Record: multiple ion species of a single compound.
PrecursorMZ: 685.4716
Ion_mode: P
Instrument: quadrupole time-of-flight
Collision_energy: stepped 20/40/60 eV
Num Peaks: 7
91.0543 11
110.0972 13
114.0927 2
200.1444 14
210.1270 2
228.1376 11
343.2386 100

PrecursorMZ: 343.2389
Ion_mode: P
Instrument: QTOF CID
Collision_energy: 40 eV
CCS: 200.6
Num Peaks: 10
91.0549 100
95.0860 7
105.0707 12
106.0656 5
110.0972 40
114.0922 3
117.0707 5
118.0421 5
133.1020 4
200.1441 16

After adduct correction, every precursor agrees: 342.2322 from 685.4716 as [2M+H]+, 342.2316 from 343.2389 as [M+H]+.
Assigned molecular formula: C21H30N2O2. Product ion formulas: from the [M+H]+ precursor, 200.1441 C14H18N+, 110.0972 C7H12N+, 106.0656 C7H8N+, 95.0860 C7H11+, 91.0549 C7H7+. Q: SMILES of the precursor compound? CC1CN(Cc2ccc(C(=O)NC(C3CC3)C3CC3)cc2)CC(C)O1. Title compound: N-(dicyclopropylmethyl)-4-[(2,6-dimethylmorpholin-4-yl)methyl]benzamide.
